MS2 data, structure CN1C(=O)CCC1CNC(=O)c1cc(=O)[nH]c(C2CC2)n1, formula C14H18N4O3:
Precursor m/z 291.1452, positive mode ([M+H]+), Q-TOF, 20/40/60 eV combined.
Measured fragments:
68.050 111 C4H6N+
84.081 88 C5H10N+
98.060 63 C5H8NO+
112.076 473 C6H10NO+
135.056 146 C7H7N2O+
163.051 37 C8H7N2O2+
180.077 76 C8H10N3O2+
218.092 45 C11H12N3O2+
260.103 68 C13H14N3O3+
273.134 25 C14H17N4O2+
291.146 999 C14H19N4O3+
CCS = 164.4
